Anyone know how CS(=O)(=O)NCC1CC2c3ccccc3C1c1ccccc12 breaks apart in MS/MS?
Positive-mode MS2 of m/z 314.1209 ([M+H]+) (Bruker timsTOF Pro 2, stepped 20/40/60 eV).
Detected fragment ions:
Big peaks, above 30% of base peak: 178.0782 [C14H10+] / 219.1173 [C17H15+] / 91.0545 [C7H7+] | Mid-size peaks, 5-30%: 191.0855 [C15H11+] / 204.0931 [C16H12+] / 203.0858 [C16H11+] | Small peaks, below 5%: 141.0705 [C11H9+] / 189.0703 [C15H9+] / 202.0773 [C16H10+] / 190.0759 [C15H10+] / 165.0700 [C13H9+]
Collision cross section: 170.6
